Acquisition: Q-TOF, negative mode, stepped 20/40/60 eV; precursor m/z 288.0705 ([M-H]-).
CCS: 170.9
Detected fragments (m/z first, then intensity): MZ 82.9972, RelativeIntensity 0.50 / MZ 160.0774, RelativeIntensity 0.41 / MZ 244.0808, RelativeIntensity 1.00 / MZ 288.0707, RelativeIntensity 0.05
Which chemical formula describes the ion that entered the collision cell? C15H14NO3S-. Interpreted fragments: 244.0808 C14H14NOS-, 160.0774 C10H10NO-, 82.9972 C4H3S-. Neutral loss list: CO2 (carbon dioxide) to 244.0808. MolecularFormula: C15H15NO3S. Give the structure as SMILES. CC(C)(C(=O)O)c1ccc(NC(=O)c2cccs2)cc1. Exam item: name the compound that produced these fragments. 2-methyl-2-[4-(thiophene-2-amido)phenyl]propanoic acid.
